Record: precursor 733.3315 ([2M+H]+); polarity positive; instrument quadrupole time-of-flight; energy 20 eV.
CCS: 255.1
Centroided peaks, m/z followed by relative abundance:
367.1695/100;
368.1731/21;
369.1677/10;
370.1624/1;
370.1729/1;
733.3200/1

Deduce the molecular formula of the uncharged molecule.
C18H26N2O4S
